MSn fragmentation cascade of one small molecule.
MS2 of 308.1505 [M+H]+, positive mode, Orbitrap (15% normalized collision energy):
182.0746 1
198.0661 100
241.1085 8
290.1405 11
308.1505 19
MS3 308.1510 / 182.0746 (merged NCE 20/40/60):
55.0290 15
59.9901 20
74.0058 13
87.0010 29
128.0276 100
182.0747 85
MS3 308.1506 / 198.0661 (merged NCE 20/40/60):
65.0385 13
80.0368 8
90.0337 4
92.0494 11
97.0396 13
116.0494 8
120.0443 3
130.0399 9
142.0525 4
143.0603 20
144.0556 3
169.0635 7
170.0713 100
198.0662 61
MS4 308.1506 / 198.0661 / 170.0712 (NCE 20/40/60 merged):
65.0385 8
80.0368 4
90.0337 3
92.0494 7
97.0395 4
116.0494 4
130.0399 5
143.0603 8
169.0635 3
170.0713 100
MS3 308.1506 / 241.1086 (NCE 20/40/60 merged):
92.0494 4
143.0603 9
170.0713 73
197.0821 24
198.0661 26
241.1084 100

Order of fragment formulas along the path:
C17H18N5O+, minus C6H10N2 gives C11H8N3O+, minus CO gives C10H8N3+
C17H18N5O+, minus C4H5N gives C13H13N4O+
Which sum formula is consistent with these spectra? C17H17N5O. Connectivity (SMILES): O=C(NCCn1cccc1)c1cccc(Nc2ncccn2)c1.
